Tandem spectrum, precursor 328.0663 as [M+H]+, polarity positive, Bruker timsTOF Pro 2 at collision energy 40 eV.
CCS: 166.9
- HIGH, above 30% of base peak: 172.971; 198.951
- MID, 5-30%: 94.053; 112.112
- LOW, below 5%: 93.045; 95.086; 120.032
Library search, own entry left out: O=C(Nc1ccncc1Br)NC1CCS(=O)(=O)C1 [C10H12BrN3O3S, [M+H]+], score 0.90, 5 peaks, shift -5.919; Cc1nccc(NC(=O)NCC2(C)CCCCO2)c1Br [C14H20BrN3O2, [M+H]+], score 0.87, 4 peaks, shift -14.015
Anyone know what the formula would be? C13H18BrN3O2
Any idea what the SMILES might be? CC(C)(O)CN(C(=O)Nc1ccncc1Br)C1CC1
Assigned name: 1-(3-bromopyridin-4-yl)-3-cyclopropyl-3-(2-hydroxy-2-methylpropyl)urea
